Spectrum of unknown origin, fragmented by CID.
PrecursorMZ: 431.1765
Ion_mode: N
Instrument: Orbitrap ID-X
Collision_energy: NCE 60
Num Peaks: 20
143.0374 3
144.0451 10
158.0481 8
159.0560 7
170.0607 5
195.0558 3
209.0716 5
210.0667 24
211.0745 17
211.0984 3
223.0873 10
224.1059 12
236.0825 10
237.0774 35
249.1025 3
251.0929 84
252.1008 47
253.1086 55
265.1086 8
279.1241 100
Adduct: [M-H]-
Formula: C21H28N4O4S
Smiles: COCCOc1cc2nccc(Nc3n[nH]c(C)c3C)c2cc1S(=O)(=O)C(C)(C)C
Name: RIP2 kinase inhibitor 2
